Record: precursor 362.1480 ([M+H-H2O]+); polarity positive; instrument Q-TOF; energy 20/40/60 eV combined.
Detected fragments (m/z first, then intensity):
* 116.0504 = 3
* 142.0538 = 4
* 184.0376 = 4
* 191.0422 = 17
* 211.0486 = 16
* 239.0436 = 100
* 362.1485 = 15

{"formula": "C19H20F3N3O2", "smiles": "O=C(c1ccc(-n2ccc(C(F)(F)F)n2)cc1)N1CCCC(O)(C2CC2)C1"}
